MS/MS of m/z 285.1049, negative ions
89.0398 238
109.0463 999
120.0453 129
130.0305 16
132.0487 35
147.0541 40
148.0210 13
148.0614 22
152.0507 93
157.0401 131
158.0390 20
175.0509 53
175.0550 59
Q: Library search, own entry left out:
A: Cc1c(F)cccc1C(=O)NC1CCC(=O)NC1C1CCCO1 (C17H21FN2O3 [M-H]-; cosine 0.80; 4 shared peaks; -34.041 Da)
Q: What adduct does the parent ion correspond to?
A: [M-H]-
Q: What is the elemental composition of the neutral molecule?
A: C16H15FN2O2
Q: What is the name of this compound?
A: N-[(3-carbamoylphenyl)methyl]-5-fluoro-2-methylbenzamide
Q: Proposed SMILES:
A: c1ccc(C(N)=O)cc1CNC(=O)c1cc(F)ccc1C
Q: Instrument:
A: Bruker timsTOF Pro 2
Q: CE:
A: 40 eV
Q: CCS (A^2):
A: 167.2
